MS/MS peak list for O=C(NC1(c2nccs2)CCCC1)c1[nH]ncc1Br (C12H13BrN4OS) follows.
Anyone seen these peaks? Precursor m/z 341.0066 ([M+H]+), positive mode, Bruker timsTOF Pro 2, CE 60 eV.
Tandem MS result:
- medium [5 to 30%]: 67.054, 98.005, 118.066, 123.014, 124.022, 136.022, 137.030, 150.038, 172.935
- large [over 30%]: 86.006, 152.054
